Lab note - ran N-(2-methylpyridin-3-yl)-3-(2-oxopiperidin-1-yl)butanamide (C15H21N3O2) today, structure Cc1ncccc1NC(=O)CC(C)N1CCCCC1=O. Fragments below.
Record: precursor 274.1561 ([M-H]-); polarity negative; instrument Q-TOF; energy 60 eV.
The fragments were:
dominant (over 30%): 96.046 [C5H6NO-], 98.061 [C5H8NO-]
intermediate (5 to 30%): 107.060 [C6H7N2-]
minor (up to 5%): 157.077 [C10H9N2-]
Ion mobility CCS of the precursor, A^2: 167.3
